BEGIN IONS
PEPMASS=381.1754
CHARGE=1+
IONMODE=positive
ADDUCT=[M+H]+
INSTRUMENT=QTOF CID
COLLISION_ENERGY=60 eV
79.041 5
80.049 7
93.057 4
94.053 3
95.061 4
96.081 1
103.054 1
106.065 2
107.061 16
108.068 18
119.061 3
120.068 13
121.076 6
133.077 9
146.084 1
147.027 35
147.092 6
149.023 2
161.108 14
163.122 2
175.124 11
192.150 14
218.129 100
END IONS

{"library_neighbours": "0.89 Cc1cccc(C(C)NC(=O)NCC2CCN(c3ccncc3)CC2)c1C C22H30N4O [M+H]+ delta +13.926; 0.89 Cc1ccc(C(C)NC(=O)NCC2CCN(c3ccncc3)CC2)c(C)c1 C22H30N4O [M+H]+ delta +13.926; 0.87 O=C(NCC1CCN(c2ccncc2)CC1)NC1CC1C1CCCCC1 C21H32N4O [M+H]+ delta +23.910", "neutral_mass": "380.1671", "formula": "C21H24N4OS", "smiles": "O=C(NCc1cc2ccccc2s1)NCC1CCN(c2ccncc2)CC1"}
